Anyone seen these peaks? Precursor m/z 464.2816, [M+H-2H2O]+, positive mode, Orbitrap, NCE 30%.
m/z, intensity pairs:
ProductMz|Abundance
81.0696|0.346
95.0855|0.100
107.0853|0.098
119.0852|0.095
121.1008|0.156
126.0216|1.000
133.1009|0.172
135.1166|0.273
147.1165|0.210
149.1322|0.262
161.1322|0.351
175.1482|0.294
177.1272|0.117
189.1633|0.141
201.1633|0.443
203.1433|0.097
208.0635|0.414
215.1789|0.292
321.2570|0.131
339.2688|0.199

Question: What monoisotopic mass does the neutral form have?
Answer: 499.2968
Question: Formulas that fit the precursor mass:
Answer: C30H37N5O2 (+1.5 ppm), C18H41N7O9 (-2.2 ppm), C26H45NO6S (-2.6 ppm), C22H41F4N5OS (-2.7 ppm), C25H38ClN9 (+3.2 ppm); 51 CHNOPSFCl formulas within 5 ppm
Question: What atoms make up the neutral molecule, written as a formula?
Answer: C26H45NO6S
Question: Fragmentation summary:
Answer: 215.1789 C16H23+; 208.0635 C7H14NO4S+; 201.1633 C15H21+; 175.1482 C13H19+; 161.1322 C12H17+; 135.1166 C10H15+; 126.0216 C2H8NO3S+; 81.0696 C6H9+
Question: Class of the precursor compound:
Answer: Steroids and steroid derivatives / Bile acids, alcohols and derivatives
Question: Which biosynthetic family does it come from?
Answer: Terpenoids / Steroids / Cholane steroids
Question: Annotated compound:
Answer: Taurodeoxycholic acid
Question: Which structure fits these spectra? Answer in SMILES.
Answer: C1CC(O)CC2CCC3C(CC(O)C4(C)C(C(C)CCC(=O)NCCS(=O)(=O)O)CCC34)C12C
Question: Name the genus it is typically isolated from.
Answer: Homo
